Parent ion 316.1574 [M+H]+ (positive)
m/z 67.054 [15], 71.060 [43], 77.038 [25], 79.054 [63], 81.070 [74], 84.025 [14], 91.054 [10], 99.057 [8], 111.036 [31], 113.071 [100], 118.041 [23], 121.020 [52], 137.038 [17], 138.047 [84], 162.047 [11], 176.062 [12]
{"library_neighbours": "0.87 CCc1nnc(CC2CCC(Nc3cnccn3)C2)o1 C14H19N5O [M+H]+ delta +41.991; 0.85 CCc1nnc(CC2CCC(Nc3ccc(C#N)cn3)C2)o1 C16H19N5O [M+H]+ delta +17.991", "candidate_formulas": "C16H18FN5O (+1.9 ppm), C12H23F2NO6 (+2.5 ppm), C11H18F5N5 (+6.0 ppm), C18H21NO4 (+9.7 ppm); 34 CHNOPSFCl formulas within 10 ppm", "formula": "C16H18FN5O", "fragments": "138.047 C6H5FN3+; 121.020 C6H2FN2+; 113.071 C5H9N2O+; 111.036 C5H4FN2+; 81.070 C6H9+; 79.054 C6H7+; 77.038 C6H5+; 71.060 C3H7N2+", "smiles": "C1(Cc2nnc(CC)o2)CCC(Nc2ncc(C#N)cc2F)C1", "instrument": "Bruker timsTOF Pro 2", "collision_energy": "60 eV", "ccs": "174.7"}
